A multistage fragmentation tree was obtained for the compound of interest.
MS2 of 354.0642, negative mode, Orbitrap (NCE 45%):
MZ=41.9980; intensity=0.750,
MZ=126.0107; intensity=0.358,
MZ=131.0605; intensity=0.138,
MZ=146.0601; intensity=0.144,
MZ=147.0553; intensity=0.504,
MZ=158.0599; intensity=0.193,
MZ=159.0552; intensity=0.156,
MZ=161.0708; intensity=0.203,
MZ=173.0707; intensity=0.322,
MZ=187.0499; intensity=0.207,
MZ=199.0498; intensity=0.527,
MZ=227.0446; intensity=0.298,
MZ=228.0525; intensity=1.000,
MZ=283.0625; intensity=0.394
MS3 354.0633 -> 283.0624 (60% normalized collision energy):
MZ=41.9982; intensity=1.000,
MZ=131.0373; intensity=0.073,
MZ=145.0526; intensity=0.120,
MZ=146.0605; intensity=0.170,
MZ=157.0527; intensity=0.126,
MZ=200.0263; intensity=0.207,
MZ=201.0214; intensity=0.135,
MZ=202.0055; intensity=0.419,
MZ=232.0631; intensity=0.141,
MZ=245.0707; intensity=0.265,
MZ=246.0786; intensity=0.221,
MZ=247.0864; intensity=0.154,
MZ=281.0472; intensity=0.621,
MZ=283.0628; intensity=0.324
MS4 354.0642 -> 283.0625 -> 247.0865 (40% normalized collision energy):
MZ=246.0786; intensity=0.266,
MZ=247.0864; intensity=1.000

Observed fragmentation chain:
C18H13ClN3O3- -(C2HNO2)-> C16H12ClN2O- -(ClH)-> C16H11N2O-
{"adduct": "[M-H]-", "formula": "C18H14ClN3O3", "smiles": "Cc1cc(C)c2c3c(oc2n1)C(=O)N(c1cccc(Cl)c1)CC(=O)N3"}
